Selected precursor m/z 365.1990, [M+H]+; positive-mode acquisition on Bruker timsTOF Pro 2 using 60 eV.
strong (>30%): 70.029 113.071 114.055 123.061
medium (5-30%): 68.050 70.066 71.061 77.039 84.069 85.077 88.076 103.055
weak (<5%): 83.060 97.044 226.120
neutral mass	364.1911
precursor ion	C18H26FN4O3+
formula	C18H25FN4O3
smiles	Fc1cc(CNC(=O)N2CCN(C(=O)N3CCOCC3)CC2)ccc1C
